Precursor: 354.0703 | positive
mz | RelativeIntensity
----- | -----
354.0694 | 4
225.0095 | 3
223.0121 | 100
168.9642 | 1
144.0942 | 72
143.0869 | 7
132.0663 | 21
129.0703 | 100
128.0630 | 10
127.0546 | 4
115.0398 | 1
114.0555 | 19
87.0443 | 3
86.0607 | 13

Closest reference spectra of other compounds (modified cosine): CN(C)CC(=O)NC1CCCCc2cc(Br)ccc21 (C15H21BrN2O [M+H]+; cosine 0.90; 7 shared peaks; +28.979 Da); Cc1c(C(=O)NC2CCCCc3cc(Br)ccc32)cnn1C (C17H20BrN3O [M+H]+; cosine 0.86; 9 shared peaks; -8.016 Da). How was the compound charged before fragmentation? [M+H]+. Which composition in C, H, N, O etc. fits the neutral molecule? C16H20BrNO3. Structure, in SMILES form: CC(C)(C(=O)O)C(=O)NC1CCCCc2cc(Br)ccc21. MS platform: Bruker timsTOF Pro 2. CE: 20/40/60 eV combined. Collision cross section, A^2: 174.9.
